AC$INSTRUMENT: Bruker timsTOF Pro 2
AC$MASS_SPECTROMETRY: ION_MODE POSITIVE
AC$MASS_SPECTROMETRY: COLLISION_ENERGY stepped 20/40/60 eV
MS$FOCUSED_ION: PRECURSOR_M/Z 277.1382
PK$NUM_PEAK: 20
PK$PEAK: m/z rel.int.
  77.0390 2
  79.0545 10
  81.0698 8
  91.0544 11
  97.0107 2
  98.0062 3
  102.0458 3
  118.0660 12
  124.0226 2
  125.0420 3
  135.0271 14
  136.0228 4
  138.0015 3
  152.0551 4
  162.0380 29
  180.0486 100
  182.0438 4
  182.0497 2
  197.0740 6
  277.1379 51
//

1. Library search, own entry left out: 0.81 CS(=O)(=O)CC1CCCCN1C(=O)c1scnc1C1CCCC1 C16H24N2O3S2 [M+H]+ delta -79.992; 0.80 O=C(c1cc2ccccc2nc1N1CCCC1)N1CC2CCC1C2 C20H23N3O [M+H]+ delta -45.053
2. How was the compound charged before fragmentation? [M+H-H2O]+
3. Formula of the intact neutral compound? C15H22N2O2S
4. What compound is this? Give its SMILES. O=C(NCC(O)C1CCC1)c1scnc1C1CCCC1
